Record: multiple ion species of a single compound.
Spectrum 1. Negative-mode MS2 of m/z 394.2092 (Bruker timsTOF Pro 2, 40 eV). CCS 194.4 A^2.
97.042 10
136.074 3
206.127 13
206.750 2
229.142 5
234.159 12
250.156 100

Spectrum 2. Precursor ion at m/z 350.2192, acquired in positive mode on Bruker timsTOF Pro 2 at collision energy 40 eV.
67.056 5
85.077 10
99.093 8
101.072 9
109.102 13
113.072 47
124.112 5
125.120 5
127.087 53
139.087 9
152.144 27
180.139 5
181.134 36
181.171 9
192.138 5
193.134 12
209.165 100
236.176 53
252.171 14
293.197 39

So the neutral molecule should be 349.2110 from 394.2092 as [M+HCOO]-, 349.2119 from 350.2192 as [M+H]+.
Q: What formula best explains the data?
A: C17H27N5O3
Q: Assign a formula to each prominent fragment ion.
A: from the [M+H]+ precursor, 293.197 C15H25N4O2+; 236.176 C13H22N3O+; 209.165 C12H21N2O+; 127.087 C6H11N2O+; 113.072 C5H9N2O+
Q: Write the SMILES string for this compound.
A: Cc1nonc1CC(=O)NC1CCN(C2CCNC2=O)CC(C)(C)C1
